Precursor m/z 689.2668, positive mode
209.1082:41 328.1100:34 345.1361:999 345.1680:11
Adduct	[2M+H]+
Formula	C17H17FN4O3
Fragments	345.1361 C17H18FN4O3+; 209.1082 C11H14FN2O+
Smiles	CN(C(=O)c1cc(C(N)=O)c[nH]1)C1CCN(c2ccccc2F)C1=O
Instrument	Bruker timsTOF Pro 2
Collision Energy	20 eV
Ccs	247.5
